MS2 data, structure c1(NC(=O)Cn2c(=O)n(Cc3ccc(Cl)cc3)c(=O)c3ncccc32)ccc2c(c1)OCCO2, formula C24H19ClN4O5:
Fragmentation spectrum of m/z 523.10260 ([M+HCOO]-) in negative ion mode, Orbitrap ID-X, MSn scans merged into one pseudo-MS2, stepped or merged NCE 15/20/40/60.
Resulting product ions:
strong (>30%): 201.01698 202.02475 286.03782 [C14H9ClN3O2-] 300.05395 [C15H11ClN3O2-] 326.03313 [C16H9ClN3O3-] 477.09688 [C24H18ClN4O5-]
medium (5-30%): 41.99834 [CNO-] 119.02433 133.04021 146.03550 [C7H4N3O-] 327.04105
weak (<5%): 122.02406 [C6H4NO2-] 268.02742 [C14H7ClN3O-] 270.04319 [C14H9ClN3O-] 272.05845 [C14H11ClN3O-] 310.08285
